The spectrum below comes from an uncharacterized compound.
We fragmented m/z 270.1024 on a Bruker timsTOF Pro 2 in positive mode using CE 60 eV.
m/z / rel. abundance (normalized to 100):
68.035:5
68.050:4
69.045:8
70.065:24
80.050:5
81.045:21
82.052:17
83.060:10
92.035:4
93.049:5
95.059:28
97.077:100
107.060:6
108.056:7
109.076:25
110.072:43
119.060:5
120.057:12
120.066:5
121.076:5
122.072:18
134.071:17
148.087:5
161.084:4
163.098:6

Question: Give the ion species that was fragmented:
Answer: [M+H]+
Question: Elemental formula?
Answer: C10H15N5O2S
Question: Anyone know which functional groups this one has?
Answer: aniline nitrogen; sulfonamide; pyrazole
Question: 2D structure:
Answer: Cc1cnn(C)c1S(=O)(=O)N(C)c1cnn(C)c1
